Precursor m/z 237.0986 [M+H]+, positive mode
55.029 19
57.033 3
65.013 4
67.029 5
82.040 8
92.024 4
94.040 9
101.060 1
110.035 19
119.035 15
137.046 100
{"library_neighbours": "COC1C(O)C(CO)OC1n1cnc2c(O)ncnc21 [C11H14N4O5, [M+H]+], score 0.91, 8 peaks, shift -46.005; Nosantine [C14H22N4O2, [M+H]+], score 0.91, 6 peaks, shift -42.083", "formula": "C10H12N4O3", "precursor_ion": "C10H13N4O3+", "class": "Purine nucleosides / Purine 2,3-dideoxyribonucleosides", "smiles": "n1cn(C2CCC(CO)O2)c2[nH]cnc(=O)c12", "name": "didanosine", "instrument": "Orbitrap ID-X, MSn scans merged into one pseudo-MS2", "collision_energy": "merged NCE 15/20/40/60"}
